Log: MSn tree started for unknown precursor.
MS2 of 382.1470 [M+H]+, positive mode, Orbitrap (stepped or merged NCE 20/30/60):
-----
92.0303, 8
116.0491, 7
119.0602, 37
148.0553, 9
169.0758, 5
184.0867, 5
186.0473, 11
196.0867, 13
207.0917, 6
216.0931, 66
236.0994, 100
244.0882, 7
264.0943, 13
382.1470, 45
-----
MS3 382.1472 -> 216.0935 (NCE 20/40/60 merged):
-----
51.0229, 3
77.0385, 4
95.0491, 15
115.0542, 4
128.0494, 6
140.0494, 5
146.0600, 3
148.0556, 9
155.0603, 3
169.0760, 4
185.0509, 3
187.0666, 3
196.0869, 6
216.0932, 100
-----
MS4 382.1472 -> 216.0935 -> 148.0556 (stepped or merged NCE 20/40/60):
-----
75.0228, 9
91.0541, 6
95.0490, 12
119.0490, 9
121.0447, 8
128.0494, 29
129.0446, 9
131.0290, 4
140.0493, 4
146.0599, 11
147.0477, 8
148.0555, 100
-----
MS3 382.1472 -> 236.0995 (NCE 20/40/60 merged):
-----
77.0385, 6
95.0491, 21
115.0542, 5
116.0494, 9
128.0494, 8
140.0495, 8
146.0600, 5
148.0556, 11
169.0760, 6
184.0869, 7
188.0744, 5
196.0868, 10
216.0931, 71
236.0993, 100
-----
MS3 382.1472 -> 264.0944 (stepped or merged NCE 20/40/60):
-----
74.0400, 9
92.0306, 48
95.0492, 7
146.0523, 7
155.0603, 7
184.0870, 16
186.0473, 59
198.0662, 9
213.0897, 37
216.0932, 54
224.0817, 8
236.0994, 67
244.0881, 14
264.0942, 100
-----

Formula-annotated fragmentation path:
C20H18F2N5O+ -(C8H7FN2O)-> C12H11FN3+
C20H18F2N5O+ -(C8H6N2O)-> C12H12F2N3+
C20H18F2N5O+ -(C7H6N2)-> C13H12F2N3O+
Q: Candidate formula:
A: C20H17F2N5O
Q: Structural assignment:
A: Cn1ncc(NC(=O)C(c2ccccc2)n2cnc3ccccc32)c1C(F)F
